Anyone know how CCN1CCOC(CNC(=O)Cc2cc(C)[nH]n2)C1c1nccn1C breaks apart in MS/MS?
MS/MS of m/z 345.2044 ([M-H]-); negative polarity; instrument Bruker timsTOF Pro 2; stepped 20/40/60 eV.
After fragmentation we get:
dominant (> 30 %): m/z 345.2038 [C17H25N6O2-] 257.1279
intermediate (5–30 %): m/z 257.1389 256.1175 162.0682 [C8H8N3O-] 134.0715 [C7H8N3-] 121.0407 [C6H5N2O-] 95.0617 [C5H7N2-]
CCS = 179.7
